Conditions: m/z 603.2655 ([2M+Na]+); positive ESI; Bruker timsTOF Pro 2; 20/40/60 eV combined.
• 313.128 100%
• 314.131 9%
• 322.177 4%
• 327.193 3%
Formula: C14H18N4O3
